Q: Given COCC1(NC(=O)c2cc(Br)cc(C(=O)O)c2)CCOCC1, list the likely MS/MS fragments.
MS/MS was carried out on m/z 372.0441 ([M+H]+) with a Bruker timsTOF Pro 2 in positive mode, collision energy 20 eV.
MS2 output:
m/z (Th)	norm. int.	annotation
79.054	4	C6H7+
97.065	85	C6H9O+
129.092	15	C7H13O2+
226.934	5	C8H4BrO3+
243.960	100	C8H7BrNO3+
340.019	56	C14H15BrNO4+
372.045	44	C15H19BrNO5+
CCS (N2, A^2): 178.3
